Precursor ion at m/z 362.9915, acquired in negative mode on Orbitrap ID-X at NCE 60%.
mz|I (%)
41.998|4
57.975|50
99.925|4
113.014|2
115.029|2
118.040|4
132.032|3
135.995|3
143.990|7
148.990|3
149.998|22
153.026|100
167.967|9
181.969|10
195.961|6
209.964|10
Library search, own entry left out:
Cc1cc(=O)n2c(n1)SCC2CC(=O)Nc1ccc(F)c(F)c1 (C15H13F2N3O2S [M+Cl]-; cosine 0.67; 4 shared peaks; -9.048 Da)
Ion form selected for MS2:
[M-H]-
MONOISOTOPIC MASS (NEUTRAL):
363.9997
Elemental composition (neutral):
C15H7ClF2N4OS
Enter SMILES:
O=c1c2ccc(Cl)cc2nc2sc(Nc3cc(F)ccc3F)nn12
